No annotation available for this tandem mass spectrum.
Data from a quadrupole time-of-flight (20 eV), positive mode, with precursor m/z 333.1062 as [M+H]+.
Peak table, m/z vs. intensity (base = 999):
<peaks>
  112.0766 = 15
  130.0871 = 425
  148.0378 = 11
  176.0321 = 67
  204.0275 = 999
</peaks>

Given [M+H]+, one obtains M = 333.1062 - 1.0073 = 332.0989 Da.
Q: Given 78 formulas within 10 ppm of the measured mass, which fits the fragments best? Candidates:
C14H15F3N2O4 +1.6 ppm, 100%
C12H12N8O4 +2.3 ppm, 100%
C10H17N6O5P -2.7 ppm, 100%
Both C14H15F3N2O4 and C12H12N8O4 annotate the same product ions, yet the formula is C14H15F3N2O4 (+1.6 ppm, RDBE 7).
The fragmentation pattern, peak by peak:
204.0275 C8H5F3NO2+, loss of C6H11NO2
176.0321 C7H5F3NO+, loss of C7H11NO3
130.0871 C6H12NO2+, loss of C8H4F3NO2
Formula C14H15F3N2O4 - structure c1(C(F)(F)F)cccn(CC(=O)N2CCC(C(=O)O)CC2)c1=O.
